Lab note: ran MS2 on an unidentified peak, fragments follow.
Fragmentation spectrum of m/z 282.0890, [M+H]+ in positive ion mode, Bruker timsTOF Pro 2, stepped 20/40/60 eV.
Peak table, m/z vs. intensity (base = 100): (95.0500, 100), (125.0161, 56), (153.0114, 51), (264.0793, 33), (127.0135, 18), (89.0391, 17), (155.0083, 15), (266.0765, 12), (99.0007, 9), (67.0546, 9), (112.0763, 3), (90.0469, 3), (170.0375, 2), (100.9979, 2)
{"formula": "C14H16ClNO3", "smiles": "Cc1cc(Cl)cc(C(=O)NC2CCCC2C(=O)O)c1"}
